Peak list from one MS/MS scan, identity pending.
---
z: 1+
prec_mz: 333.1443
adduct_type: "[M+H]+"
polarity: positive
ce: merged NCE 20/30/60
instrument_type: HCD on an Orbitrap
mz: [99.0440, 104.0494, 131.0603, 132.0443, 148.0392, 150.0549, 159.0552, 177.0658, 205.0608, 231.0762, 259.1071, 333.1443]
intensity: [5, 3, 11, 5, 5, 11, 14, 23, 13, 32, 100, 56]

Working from [M+H]+: M = 333.1443 - 1.0073 = 332.1370 Da.
The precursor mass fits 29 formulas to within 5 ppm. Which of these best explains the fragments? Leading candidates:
C15H22F2N2O2S +0.1 ppm, 94%
C17H20N2O5 -0.6 ppm, 100%
C11H21N6O4P +2.5 ppm, 88%
C10H17FN8O4 +4.0 ppm, 88%
C8H19F3N8OS +4.7 ppm, 71%
Fragments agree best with C17H20N2O5, which has 9 rings plus double bonds and a -0.6 ppm error.
Main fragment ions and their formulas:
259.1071 C14H15N2O3+, loss of C3H6O2
231.0762 C12H11N2O3+, loss of C5H10O2
205.0608 C10H9N2O3+, loss of C7H12O2
177.0658 C9H9N2O2+, loss of C8H12O3
159.0552 C9H7N2O+, loss of C8H14O4
131.0603 C8H7N2+, loss of C9H14O5
99.0440 C5H7O2+, loss of C12H14N2O3
Annotation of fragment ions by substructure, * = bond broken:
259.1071 *C(CC)c1cc2n(c(=O)c1C#N)CCC21OCCO1
It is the C17H20N2O5 compound drawn as CCOC(=O)C(CC)c1cc2n(c(=O)c1C#N)CCC21OCCO1.
